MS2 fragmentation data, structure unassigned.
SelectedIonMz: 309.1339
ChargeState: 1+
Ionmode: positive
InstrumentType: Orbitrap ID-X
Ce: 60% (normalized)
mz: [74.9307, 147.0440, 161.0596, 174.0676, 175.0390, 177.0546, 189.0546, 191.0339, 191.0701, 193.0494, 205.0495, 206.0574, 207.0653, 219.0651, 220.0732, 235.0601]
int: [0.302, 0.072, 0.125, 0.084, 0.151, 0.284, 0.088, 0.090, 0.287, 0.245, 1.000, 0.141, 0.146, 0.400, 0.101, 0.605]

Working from [M+H]+: M = 309.1339 - 1.0073 = 308.1266 Da.
How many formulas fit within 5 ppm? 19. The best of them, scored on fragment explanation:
C12H16F4N4O +1.9 ppm, 15%
C16H20O6 +2.1 ppm, 93%
C10H13FN10O +2.7 ppm, 15%
C14H22F2O3S +2.8 ppm, 73%
C11H21ClN4O4 +4.8 ppm, 17%
C16H20O6 (+2.1 ppm, RDBE 7) gives the best fit to the product ions.
Candidate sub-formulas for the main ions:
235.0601 C12H11O5+, loss of C4H10O
219.0651 C12H11O4+, loss of C4H10O2
205.0495 C11H9O4+, loss of C5H12O2
191.0701 C11H11O3+, loss of C5H10O3
177.0546 C10H9O3+, loss of C6H12O3
Explained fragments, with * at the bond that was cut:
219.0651 *Cc1c(OC)cc2oc(=O)ccc2c1OC
205.0495 *c1c(OC)cc2oc(=O)ccc2c1OC
Identification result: Ent-toddalolactone (C16H20O6) with SMILES COc1cc2oc(=O)ccc2c(OC)c1CC(O)C(C)(C)O.
Biosynthetic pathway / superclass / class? Shikimates and Phenylpropanoids > Coumarins > Simple coumarins
Reported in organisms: Toddalia asiatica
